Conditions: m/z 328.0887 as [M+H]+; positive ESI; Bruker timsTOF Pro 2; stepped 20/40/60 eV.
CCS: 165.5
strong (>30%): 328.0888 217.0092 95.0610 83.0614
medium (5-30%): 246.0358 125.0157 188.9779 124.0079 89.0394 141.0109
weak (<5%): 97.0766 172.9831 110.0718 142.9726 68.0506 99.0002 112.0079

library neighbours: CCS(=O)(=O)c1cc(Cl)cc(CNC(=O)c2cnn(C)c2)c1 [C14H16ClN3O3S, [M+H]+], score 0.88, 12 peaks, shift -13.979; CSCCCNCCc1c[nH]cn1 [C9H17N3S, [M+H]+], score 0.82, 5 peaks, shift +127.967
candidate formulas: C11H19ClFN3O3S (-1.7 ppm), C14H18ClN3O2S (+1.8 ppm), C20H10FN3O (+1.9 ppm), C10H16F6NO2P (-2.6 ppm), C7H14F5N5O2S (+7.9 ppm); 71 CHNOPSFCl formulas within 10 ppm
formula: C14H18ClN3O2S
diagnostic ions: 125.0157 = chlorobenzyl
name: {[3-chloro-5-(ethanesulfonyl)phenyl]methyl}[(1-methyl-1H-pyrazol-4-yl)methyl]amine
smiles: CCS(=O)(=O)c1cc(Cl)cc(CNCc2cnn(C)c2)c1
